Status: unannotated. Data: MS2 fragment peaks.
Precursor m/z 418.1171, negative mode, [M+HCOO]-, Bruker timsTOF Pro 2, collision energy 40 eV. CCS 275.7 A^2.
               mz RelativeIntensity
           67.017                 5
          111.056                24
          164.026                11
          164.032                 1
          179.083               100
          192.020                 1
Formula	C19H20ClN3O3
Smiles	O=C(NC1CCc2c(Cl)cccc21)N1CCN(C(=O)c2ccco2)CC1
